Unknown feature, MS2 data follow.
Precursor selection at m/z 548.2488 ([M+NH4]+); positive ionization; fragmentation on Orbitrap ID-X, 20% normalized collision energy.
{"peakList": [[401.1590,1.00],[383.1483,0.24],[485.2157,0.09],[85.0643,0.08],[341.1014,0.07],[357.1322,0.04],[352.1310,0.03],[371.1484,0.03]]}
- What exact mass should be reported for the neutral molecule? 530.2152
- Assign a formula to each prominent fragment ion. 485.2157 C27H33O8+, 401.1590 C22H25O7+, 383.1483 C22H23O6+, 85.0643 C5H9O+
- m/z 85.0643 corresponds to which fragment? C5H9O+
- Neutral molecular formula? C28H34O10
- IHD? 12
- Report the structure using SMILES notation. O(C)c1cc2c(c(OC)c1OC)-c1c3cc4c(c1OCC(C)C(C)(O)C(=O)OC2C(C)(O)C(C)C3)OCO4
- Common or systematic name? Gomisin D
- Which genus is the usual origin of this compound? Schisandra
